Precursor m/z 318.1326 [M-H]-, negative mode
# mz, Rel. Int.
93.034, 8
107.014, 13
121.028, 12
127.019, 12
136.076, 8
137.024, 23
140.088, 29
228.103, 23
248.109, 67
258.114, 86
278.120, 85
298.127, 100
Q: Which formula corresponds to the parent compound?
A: C15H20F3NO3
Q: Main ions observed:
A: 298.127 C15H18F2NO3-, 278.120 C15H17FNO3-, 258.114 C15H16NO3-, 248.109 C14H15FNO2-, 140.088 C8H11FN-
Q: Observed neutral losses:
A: FH (hydrogen fluoride) to 298.127
Q: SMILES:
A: Cc1cc(CO)oc1C(=O)NC1CCCCC1CC(F)(F)F
Q: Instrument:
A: Bruker timsTOF Pro 2
Q: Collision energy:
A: stepped 20/40/60 eV
Q: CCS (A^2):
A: 174.3
